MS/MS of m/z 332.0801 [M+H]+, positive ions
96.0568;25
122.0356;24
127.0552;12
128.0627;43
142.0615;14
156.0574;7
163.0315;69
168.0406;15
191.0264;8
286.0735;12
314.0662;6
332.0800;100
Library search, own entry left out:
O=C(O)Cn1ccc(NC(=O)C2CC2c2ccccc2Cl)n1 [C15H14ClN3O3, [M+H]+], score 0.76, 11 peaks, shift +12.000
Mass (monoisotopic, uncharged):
331.0724
Which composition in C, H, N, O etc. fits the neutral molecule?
C16H14ClN3O3
For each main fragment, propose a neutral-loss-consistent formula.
168.0406 C6H6N3O3+; 163.0315 C10H8Cl+; 128.0627 C10H8+; 122.0356 C5H4N3O+; 96.0568 C4H6N3+
SMILES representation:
c12ccc(Cl)cc1CC1C(C(=O)Nc3ccn(CC(=O)O)n3)C21
Instrument:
Bruker timsTOF Pro 2
Energy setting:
stepped 20/40/60 eV
CCS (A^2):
241.5
